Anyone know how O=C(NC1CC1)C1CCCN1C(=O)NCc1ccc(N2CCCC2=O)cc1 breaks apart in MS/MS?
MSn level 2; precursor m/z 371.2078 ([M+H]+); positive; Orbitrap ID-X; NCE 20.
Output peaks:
70.065|11
155.118|41
174.092|100
181.097|2
286.155|2
